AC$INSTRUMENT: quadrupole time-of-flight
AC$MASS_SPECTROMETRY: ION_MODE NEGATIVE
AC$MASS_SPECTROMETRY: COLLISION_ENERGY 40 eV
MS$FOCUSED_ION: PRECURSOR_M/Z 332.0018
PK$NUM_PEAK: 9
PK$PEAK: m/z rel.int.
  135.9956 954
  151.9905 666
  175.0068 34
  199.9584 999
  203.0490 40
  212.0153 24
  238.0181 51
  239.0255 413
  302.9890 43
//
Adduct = [M-H]-
Neutral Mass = 333.0087
Fragments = 199.9584 C7H3ClNO2S-; 135.9956 C7H3ClN-
Formula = C13H8ClN5O2S
Rdbe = 12
Groups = aniline nitrogen; nitrile; sulfonamide; benzene ring; aryl chloride
Smiles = N#Cc1ccc(S(=O)(=O)Nc2ccc3[nH]nnc3c2)cc1Cl
